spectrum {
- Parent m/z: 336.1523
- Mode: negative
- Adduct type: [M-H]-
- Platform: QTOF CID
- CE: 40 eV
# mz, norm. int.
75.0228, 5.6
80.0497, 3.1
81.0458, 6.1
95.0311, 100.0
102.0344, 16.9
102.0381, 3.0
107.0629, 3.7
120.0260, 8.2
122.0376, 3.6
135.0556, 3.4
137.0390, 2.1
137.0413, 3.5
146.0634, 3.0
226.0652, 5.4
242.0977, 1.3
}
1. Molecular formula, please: C20H20FN3O
2. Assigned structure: Cn1cc(CCC(=O)NC(c2ccccc2)c2cccc(F)c2)cn1
